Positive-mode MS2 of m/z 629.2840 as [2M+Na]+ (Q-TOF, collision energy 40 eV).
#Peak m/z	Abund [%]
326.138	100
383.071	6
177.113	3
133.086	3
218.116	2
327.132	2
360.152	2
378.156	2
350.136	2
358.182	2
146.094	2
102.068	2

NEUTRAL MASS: 303.1471
FORMULA: C17H21NO4
GROUPS: carboxylic acid, amide, methoxy, benzene ring, pyrrolidine
SMILES: COc1cccc(C2CC2C(=O)N2CCC(C)(C(=O)O)C2)c1
